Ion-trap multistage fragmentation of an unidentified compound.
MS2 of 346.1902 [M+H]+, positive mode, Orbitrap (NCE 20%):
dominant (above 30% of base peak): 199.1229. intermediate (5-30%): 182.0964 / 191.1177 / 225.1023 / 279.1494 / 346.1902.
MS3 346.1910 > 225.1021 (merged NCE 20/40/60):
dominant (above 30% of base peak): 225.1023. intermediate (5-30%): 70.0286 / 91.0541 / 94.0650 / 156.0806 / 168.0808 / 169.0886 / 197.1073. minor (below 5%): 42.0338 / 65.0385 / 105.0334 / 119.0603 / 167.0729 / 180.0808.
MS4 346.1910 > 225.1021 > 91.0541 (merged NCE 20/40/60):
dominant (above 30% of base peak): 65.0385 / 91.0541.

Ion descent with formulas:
C22H24N3O+ -(C8H11N)-> C14H13N2O+ -(C7H6N2O)-> C7H7+
{"formula": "C22H23N3O", "smiles": "Cc1ccc(NC(=O)N2CCn3cccc3C2c2ccccc2)cc1C"}
